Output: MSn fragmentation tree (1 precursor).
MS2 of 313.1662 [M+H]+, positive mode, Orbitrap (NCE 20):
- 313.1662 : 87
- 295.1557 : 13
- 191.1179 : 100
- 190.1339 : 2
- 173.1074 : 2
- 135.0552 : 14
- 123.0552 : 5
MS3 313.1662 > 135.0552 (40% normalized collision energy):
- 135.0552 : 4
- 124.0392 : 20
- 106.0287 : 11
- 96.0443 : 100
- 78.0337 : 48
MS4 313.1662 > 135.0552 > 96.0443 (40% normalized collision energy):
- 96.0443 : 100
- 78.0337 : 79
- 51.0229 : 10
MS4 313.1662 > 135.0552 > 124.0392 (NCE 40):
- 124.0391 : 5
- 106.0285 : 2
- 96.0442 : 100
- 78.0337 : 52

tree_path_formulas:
C17H21N4O2+ -(C10H14N2O)-> C7H7N2O+ -(C2HN)-> C5H6NO+
formula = C17H20N4O2
smiles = O=C(NCCCCCNC(=O)c1ccccn1)c1ccccn1
